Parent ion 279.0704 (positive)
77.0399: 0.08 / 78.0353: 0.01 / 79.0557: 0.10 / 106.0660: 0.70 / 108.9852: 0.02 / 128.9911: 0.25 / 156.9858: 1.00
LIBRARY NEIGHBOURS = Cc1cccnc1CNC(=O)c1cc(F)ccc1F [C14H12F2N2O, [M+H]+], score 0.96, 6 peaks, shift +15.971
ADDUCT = [M+H]+
CANDIDATE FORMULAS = C14H12ClFN2O (+3.3 ppm), C7H6F4N8 (-7.3 ppm), C15H7FN4O (+9.8 ppm); 41 CHNOPSFCl formulas within 10 ppm
FORMULA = C14H12ClFN2O
FRAGMENTS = 156.9858 C7H3ClFO+, 128.9911 C6H3ClF+
SMILES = c1(C(=O)NCc2ncccc2C)cc(Cl)ccc1F
INSTRUMENT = Bruker timsTOF Pro 2
COLLISION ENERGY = 40 eV
CCS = 161.5
